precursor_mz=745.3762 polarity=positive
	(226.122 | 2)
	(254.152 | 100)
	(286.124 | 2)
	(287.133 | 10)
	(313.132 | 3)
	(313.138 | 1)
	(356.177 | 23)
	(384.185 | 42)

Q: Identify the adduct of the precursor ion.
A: [2M+Na]+
Q: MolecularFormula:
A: C18H27N5OS
Q: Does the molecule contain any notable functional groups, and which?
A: amide, thioether, benzene ring
Q: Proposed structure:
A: CCn1nnnc1SCCC(=O)Nc1c(C(C)C)cccc1C(C)C
Q: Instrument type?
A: Bruker timsTOF Pro 2
Q: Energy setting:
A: 60 eV
Q: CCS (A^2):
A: 263.6
